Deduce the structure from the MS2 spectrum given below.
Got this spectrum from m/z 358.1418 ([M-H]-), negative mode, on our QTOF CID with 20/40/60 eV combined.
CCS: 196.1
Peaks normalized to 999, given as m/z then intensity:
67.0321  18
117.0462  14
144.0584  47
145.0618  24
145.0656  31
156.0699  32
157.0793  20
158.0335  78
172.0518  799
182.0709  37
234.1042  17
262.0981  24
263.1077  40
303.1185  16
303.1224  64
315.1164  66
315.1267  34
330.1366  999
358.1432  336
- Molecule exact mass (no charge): 359.1495
- Calculated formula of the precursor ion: C19H16N7O-
- Major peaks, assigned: 182.0709 C11H8N3-, 156.0699 C10H8N2-, 144.0584 C8H6N3-
- Can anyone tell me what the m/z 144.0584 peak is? C8H6N3-
- Which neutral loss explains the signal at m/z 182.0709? C8H8N4O
- Write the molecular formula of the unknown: C19H17N7O
- Rings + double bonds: 15
- Groups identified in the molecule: amide; benzene ring; imidazole
- Tentative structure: Cc1ccc(NC(=O)c2cccc(Cn3ccnc3)c2)cc1-n1cnnn1
